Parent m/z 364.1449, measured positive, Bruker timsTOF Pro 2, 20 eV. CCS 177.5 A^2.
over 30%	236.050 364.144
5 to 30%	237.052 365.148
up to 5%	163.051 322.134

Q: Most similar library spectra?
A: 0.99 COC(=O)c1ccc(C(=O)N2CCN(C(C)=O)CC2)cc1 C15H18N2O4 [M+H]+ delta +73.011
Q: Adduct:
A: [M+H]+
Q: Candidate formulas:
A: C16H21N5O3S (+3.1 ppm), C10H21ClF3N7O2 (-5.8 ppm), C15H26ClF4NS (-9.5 ppm); 85 CHNOPSFCl formulas within 10 ppm
Q: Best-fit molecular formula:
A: C16H21N5O3S
Q: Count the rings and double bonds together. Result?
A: 9
Q: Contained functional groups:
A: amide, thioether, piperazine, furan
Q: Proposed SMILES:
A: n1nc(SCC(=O)N2CCN(C(C)=O)CC2)n(C)c1-c1ccoc1C
